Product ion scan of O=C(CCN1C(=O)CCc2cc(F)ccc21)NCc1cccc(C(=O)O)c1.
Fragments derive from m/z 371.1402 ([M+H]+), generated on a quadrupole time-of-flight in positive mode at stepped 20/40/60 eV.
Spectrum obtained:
mz,intensity,formula
220.077,100,C12H11FNO2+
150.072,85,C9H9FN+
178.067,68,C10H9FNO+
166.067,40,C9H9FNO+
353.130,16,C20H18FN2O3+
135.046,14,
371.141,12,C20H20FN2O4+
130.066,8,
188.071,6,C11H10NO2+
